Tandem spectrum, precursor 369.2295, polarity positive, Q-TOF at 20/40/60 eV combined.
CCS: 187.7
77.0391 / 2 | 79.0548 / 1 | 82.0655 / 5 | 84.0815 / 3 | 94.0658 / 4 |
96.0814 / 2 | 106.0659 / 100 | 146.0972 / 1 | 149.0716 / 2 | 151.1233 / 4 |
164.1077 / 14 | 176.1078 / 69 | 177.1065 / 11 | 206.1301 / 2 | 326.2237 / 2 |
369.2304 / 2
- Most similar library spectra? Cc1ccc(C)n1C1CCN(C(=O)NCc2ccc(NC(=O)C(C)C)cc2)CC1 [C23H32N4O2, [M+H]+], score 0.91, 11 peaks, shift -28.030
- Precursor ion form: [M+H]+
- Candidate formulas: C16H31F3N4S (+0.2 ppm), C21H28N4O2 (+2.7 ppm), C18H32N4O2S (-6.4 ppm), C16H26F2N8 (-7.1 ppm), C26H28N2 (-8.2 ppm); 38 CHNOPSFCl formulas within 10 ppm
- Neutral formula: C21H28N4O2
- Key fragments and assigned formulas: 176.1078 C11H14NO+; 164.1077 C10H14NO+; 151.1233 C9H15N2+; 106.0659 C7H8N+; 82.0655 C5H8N+
- Compound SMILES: CC(C)C(=O)Nc1ccc(CNC(=O)N2CCC(n3cccc3)CC2)cc1
- What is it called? N-{[4-(2-methylpropanamido)phenyl]methyl}-4-(1H-pyrrol-1-yl)piperidine-1-carboxamide
